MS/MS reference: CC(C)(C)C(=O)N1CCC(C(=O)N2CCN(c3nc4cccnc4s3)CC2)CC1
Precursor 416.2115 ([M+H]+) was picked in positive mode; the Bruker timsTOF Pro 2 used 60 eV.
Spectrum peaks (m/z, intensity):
304.1263 -- 3, 221.0863 -- 100 C10H13N4S+, 204.0604 -- 11 C10H10N3S+, 179.1210 -- 2, 178.0447 -- 43 C8H8N3S+, 151.0348 -- 3, 137.0179 -- 4 C6H5N2S+, 135.0945 -- 2, 112.0765 -- 83 C6H10NO+, 94.0661 -- 7 C6H8N+, 84.0813 -- 52 C5H10N+, 84.0452 -- 2 C4H6NO+, 82.0655 -- 19 C5H8N+
Ion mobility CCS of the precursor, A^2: 187.8
